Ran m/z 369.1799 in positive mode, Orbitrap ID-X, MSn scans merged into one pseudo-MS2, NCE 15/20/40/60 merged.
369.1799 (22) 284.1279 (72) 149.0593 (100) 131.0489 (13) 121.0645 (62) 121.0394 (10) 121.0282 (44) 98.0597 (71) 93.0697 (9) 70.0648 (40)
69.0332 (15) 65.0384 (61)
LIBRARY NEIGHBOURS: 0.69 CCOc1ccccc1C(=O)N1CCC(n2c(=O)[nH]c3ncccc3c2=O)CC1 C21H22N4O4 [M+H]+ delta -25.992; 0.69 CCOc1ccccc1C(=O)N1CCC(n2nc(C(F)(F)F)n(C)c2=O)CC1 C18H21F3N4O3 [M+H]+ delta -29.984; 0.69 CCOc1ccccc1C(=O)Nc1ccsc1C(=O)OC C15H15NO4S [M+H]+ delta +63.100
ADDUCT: [M+H]+
CANDIDATE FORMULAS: C17H28F3O3P (-0.5 ppm), C21H24N2O4 (-2.7 ppm), C10H25F4N6O2P (+3.7 ppm), C14H30ClN4O3P (-4.8 ppm); 32 CHNOPSFCl formulas within 5 ppm
FORMULA: C21H24N2O4
PRECURSOR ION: C21H25N2O4+
SMILES: CCOc1ccccc1C(=O)N(CN1CCCC1=O)c1ccccc1OC
